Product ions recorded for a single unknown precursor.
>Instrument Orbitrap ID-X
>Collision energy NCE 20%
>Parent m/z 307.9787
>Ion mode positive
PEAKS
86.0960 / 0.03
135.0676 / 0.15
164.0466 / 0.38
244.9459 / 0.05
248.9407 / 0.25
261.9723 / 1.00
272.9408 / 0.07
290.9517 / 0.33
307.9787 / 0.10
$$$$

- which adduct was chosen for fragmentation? [M+H]+
- Neutral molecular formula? C9H10INO3
- Putative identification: 3-Iodo-L-tyrosine
- Inferred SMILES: C(=O)(O)C(N)Cc1ccc(O)c(I)c1
